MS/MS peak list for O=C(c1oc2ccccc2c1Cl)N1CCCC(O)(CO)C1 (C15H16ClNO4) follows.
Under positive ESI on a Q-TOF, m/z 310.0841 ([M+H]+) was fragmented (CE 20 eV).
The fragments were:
292.074:100% <C15H15ClNO3+>; 262.064:89% <C14H13ClNO2+>; 178.990:67% <C9H4ClO2+>; 310.085:42% <C15H17ClNO4+>; 274.063:36% <C15H13ClNO2+>; 140.071:4% <C7H10NO2+>; 97.065:2% <C6H9O+>; 96.081:2% <C6H10N+>
